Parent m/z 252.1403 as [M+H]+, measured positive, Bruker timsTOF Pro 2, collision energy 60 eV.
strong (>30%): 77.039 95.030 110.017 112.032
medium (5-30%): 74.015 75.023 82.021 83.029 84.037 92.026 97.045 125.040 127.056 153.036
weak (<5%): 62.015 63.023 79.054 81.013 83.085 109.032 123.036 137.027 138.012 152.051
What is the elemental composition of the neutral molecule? C14H18FNO2
Proposed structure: COc1ccc(C(=O)NC2CCCCC2)cc1F
